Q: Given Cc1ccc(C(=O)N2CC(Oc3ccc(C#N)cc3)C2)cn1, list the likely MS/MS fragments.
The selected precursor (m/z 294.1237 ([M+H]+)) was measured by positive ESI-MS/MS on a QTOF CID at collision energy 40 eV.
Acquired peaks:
Mass	rel. int.	assignment
92.050	0.163	C6H6N+
93.058	0.569	C6H7N+
94.065	0.195	C6H8N+
120.045	0.074	C7H6NO+
121.077	0.312	C7H9N2+
122.060	0.282	C7H8NO+
131.061	0.116	C8H7N2+
148.063	0.041	C8H8N2O+
148.076	0.060	C9H10NO+
149.071	1.000	C8H9N2O+
161.072	0.302	C9H9N2O+
175.087	0.052	C10H11N2O+
CCS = 177.2
